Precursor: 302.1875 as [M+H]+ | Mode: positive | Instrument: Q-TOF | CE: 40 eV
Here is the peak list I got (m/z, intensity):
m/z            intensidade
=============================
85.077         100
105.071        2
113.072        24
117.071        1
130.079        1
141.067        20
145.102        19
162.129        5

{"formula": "C17H23N3O2", "smiles": "Cc1ccccc1C1CCCN1C(=O)CN1CCNCC1=O"}
